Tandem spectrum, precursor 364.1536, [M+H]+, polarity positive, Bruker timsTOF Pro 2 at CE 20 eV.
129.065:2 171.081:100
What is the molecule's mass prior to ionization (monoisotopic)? 363.1471. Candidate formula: C22H21NO4. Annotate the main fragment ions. 171.081 C12H11O+. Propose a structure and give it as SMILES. COc1ccc2cc(CNC(=O)C3Oc4ccccc4OC3C)ccc2c1. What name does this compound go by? N-[(6-methoxynaphthalen-2-yl)methyl]-3-methyl-2,3-dihydro-1,4-benzodioxine-2-carboxamide.
